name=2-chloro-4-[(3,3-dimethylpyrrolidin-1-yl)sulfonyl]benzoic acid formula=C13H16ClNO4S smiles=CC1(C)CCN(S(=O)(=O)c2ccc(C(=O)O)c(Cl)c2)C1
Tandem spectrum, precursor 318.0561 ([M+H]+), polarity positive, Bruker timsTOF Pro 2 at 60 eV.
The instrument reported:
#mass Abundance Ion
72.9841 11
79.0547 2 C6H7+
98.0967 15 C6H12N+
99.0001 100
108.9852 4 C6H2Cl+
136.9797 5 C7H2ClO+
154.9901 16 C7H4ClO2+
CCS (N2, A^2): 170.7
